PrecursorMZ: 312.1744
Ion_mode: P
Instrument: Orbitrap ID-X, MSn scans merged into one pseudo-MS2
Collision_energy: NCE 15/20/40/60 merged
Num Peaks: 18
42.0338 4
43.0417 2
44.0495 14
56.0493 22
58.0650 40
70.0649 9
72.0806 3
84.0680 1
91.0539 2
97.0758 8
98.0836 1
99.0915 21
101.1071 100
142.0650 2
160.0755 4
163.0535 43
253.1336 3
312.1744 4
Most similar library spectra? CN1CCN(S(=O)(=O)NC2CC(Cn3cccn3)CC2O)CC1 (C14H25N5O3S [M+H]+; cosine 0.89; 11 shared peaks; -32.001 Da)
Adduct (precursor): [M+H]+
What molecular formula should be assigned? C15H25N3O2S
Key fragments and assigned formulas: 163.0535 C5H11N2O2S+; 101.1071 C5H13N2+; 99.0915 C5H11N2+; 58.0650 C3H8N+; 56.0493 C3H6N+
Which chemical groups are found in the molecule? tertiary amine; sulfonamide; benzene ring; piperazine
Please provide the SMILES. CCC(CNS(=O)(=O)N1CCN(C)CC1)c1ccccc1
